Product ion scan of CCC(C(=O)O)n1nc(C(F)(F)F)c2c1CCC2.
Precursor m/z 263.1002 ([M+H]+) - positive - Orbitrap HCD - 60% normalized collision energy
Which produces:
pk 41.0384 71 "C3H5+"
pk 43.0176 19 "C2H3O+"
pk 45.0333 22 "C2H5O+"
pk 56.0492 20
pk 109.0445 23
pk 133.0758 35 "C8H9N2+"
pk 143.0539 24
pk 147.0914 72 "C9H11N2+"
pk 148.0368 23
pk 148.0993 40 "C9H12N2+"
pk 155.0413 27 "C7H5F2N2+"
pk 157.0570 100 "C7H7F2N2+"
pk 169.0571 24 "C8H7F2N2+"
pk 175.0477 29 "C7H6F3N2+"
pk 177.0635 28 "C7H8F3N2+"
pk 177.0822 53 "C10H10FN2+"
pk 189.0633 28 "C8H8F3N2+"
pk 197.0884 80 "C10H11F2N2+"
pk 202.0715 19 "C9H9F3N2+"
pk 217.0947 57 "C10H12F3N2+"
